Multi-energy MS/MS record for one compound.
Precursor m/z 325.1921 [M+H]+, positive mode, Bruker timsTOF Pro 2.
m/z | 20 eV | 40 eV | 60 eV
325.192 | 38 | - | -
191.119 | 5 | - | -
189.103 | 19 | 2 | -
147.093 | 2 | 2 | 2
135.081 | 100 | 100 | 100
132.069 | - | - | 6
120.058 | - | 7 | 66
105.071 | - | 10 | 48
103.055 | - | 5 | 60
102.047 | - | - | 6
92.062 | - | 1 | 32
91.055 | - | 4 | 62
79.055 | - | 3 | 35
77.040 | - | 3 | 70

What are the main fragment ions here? 189.103 C11H13N2O+; 135.081 C9H11O+; 120.058 C8H8O+; 105.071 C8H9+; 103.055 C8H7+; 92.062 C7H8+; 91.055 C7H7+; 79.055 C6H7+. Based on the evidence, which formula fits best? C20H24N2O2. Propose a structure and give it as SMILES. COc1cc(CN2CCc3c(cccc3NC(C)=O)C2)ccc1C. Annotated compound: N-{2-[(3-methoxy-4-methylphenyl)methyl]-1,2,3,4-tetrahydroisoquinolin-5-yl}acetamide.
